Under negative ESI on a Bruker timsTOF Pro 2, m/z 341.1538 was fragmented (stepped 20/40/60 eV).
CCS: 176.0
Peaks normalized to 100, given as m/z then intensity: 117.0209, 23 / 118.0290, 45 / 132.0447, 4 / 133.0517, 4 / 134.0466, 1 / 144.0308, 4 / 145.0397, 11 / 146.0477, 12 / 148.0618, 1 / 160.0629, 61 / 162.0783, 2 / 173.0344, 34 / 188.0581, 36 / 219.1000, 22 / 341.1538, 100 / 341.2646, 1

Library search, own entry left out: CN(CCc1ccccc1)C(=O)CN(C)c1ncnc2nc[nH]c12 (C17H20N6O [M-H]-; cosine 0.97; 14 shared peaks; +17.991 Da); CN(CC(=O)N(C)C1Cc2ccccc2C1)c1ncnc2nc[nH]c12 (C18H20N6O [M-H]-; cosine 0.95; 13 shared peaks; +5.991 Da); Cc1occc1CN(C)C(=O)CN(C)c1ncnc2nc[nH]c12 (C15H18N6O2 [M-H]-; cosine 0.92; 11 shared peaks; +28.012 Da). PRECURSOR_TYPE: [M-H]-. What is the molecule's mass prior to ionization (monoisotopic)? 342.1604. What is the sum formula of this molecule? C17H19FN6O. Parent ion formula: C17H18FN6O-. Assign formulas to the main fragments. 219.1000 C9H11N6O-, 188.0581 C8H6N5O-, 173.0344 C7H3N5O-, 160.0629 C7H6N5-, 117.0209 C5HN4-. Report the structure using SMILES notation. CN(CCc1ccc(F)cc1)C(=O)CN(C)c1ncnc2nc[nH]c12. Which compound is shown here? N-[2-(4-fluorophenyl)ethyl]-N-methyl-2-[methyl(7H-purin-6-yl)amino]acetamide.
